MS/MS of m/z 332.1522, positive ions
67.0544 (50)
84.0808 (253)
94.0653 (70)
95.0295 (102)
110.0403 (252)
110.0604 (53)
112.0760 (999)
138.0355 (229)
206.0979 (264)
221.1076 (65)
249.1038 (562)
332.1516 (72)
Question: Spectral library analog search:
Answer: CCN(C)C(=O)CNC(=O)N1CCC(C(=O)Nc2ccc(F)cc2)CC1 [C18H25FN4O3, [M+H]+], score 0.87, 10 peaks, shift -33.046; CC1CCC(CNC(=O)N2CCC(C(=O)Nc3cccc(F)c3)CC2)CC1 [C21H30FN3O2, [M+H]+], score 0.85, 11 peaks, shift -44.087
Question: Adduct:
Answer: [M+H]+
Question: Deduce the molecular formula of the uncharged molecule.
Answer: C16H18FN5O2
Question: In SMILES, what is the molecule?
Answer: O=C(Nc1cccc(F)c1)C1CCN(C(=O)Nc2cn[nH]c2)CC1
Question: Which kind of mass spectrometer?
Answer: Bruker timsTOF Pro 2
Question: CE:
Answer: 20/40/60 eV combined
Question: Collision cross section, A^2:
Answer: 180.1
